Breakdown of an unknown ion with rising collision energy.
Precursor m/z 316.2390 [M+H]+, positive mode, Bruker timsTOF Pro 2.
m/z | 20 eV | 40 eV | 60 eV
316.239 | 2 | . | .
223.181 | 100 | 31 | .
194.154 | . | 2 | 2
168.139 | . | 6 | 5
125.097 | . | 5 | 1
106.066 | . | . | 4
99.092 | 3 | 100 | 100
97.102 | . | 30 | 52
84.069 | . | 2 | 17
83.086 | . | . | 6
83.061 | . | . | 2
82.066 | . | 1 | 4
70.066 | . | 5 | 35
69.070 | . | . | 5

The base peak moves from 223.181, C13H23N2O+, at the lowest energy to 99.092, C5H11N2+, at the highest.
Which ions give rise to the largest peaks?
223.181 C13H23N2O+, 99.092 C5H11N2+, 97.102 C7H13+, 84.069 C4H8N2+, 70.066 C4H8N+
Molecular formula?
C19H29N3O
Q: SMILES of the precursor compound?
O=C(CC1CCCCC1)N1CCN(CCc2ccncc2)CC1
